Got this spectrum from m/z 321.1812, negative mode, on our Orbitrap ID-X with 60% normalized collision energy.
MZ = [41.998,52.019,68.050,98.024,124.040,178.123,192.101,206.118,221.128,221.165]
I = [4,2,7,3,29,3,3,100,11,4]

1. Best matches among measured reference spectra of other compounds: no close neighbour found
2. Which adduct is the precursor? [M-H]-
3. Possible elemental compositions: C17H26N2O4 (-2.4 ppm), C17H32ClFS (-3.9 ppm), C10H26N8O2S (-4.6 ppm); 10 CHNOPSFCl formulas within 5 ppm
4. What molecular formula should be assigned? C17H26N2O4
5. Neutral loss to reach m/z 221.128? C5H8O2
6. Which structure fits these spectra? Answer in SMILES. C1CCCC2CC3C(=O)N(C(CCC)C(=O)O)C(C)C(=O)N3C12
7. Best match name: Perindoprilat Lactam A
